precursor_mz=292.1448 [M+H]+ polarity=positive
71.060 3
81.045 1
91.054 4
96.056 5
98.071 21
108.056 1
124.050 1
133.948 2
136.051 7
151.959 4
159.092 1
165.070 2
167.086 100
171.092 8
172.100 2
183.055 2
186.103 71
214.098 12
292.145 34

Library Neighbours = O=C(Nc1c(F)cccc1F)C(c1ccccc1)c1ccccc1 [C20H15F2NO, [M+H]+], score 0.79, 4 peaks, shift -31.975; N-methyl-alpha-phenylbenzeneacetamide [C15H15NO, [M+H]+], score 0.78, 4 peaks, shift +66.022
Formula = C18H17N3O
Diagnostic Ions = 91.054 = benzyl/tropylium
Smiles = O=C(Nc1cnn(C)c1)C(c1ccccc1)c1ccccc1
Instrument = Orbitrap ID-X
Collision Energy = 30% (normalized)
